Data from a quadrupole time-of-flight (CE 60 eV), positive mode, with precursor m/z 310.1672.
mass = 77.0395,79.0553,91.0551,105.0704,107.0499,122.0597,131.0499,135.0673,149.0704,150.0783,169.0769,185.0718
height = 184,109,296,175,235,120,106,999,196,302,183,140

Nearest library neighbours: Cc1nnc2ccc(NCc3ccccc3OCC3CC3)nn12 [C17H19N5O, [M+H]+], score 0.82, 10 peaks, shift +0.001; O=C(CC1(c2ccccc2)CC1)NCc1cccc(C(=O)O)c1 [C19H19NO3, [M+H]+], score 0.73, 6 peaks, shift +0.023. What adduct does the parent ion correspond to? [M+H]+. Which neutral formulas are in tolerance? C14H28FNOS2 (+0.9 ppm), C17H19N5O (+3.1 ppm), C9H23N7O3S (+5.2 ppm), C12H19F4N5 (+7.3 ppm); 20 CHNOPSFCl formulas within 10 ppm. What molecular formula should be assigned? C17H19N5O. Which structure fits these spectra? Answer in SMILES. Cc1nc2ccc(NCc3ccccc3OCC3CC3)nn2n1.
